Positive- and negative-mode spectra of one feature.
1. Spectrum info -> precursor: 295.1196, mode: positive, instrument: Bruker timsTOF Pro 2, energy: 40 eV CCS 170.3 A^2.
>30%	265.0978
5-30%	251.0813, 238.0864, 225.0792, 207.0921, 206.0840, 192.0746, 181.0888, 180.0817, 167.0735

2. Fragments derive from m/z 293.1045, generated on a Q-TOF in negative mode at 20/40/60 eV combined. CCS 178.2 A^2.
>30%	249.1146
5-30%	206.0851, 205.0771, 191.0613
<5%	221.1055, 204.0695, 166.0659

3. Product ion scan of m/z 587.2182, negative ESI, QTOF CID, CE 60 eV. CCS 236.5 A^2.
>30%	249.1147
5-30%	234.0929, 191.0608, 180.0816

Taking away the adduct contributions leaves 294.1123 from 295.1196 as [M+H]+, 294.1118 from 293.1045 as [M-H]-, 294.1127 from 587.2182 as [2M-H]-.
1. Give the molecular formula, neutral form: C16H14N4O2
2. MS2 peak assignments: from the [M-H]- precursor, 249.1146 C15H13N4-; 166.0659 C12H8N-
3. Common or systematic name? 3-methyl-2-[2-(1-methyl-1H-1,2,3-triazol-5-yl)ethenyl]quinoline-4-carboxylic acid
4. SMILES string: Cc1c(C=Cc2cnnn2C)nc2ccccc2c1C(=O)O
